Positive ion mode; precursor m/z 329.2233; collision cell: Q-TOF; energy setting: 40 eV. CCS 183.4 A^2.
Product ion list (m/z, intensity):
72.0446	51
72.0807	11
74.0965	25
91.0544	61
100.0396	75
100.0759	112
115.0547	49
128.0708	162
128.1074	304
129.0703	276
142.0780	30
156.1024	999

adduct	[M+H]+
neutral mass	328.2151
fragments	156.1024 C8H14NO2+; 129.0703 C10H9+; 128.1074 C7H14NO+; 128.0708 C6H10NO2+; 100.0759 C5H10NO+
formula	C20H28N2O2
rdbe	8
groups	amide, benzene ring
smiles	O=C(CCC(=O)N1CC2(CCC2)C1c1ccccc1)N(CC)CC
